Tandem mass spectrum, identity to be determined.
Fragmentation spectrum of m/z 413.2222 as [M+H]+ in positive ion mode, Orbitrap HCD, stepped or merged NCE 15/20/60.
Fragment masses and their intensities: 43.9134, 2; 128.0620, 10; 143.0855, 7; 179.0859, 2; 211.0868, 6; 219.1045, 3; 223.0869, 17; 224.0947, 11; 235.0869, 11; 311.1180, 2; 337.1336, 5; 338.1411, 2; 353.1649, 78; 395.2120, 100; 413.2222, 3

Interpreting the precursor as [M+H]+ gives M = 413.2222 - 1.0073, i.e. 412.2149 Da.
Entry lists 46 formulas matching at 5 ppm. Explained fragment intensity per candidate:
C27H28N2O2 -0.4 ppm, 97%
C18H30FN6O2P -0.6 ppm, 98%
C19H30ClFN6O -1.1 ppm, 93%
C19H32N4O4S +1.2 ppm, 84%
Equal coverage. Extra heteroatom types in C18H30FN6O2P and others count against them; C27H28N2O2 stands (-0.4 ppm, RDBE 15).
Formulas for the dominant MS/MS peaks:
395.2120 C27H27N2O+, loss of water (H2O)
353.1649 C24H21N2O+, loss of C3H8O
337.1336 C23H17N2O+, loss of C4H12O
235.0869 C15H11N2O+, loss of C12H18O
211.0868 C13H11N2O+, loss of C14H18O
143.0855 C11H11+, loss of C16H18N2O2
128.0620 C10H8+, loss of C17H21N2O2
Identified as (E)-LHF-535 (C27H28N2O2); SMILES: CC(C)Oc1ccc(-n2cnc3cc(C=Cc4ccc(C(C)(C)O)cc4)ccc32)cc1
